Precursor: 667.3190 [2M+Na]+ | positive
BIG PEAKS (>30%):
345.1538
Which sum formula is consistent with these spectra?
C15H22N4O4
Fragment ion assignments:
345.1538 C15H22N4NaO4+
MS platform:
Bruker timsTOF Pro 2
CE:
20/40/60 eV combined
CCS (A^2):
234.7
